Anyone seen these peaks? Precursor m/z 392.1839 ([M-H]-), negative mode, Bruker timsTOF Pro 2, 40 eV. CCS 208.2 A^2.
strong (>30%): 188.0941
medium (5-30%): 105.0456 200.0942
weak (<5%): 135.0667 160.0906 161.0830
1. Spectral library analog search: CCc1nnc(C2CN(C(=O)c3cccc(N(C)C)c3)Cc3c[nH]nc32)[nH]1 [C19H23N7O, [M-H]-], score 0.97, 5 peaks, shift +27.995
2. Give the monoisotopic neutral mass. 393.1913
3. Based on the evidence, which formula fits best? C20H23N7O2
4. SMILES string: CCc1nnc(C2CN(C(=O)c3ccc(C(=O)N(C)C)cc3)Cc3c[nH]nc32)[nH]1
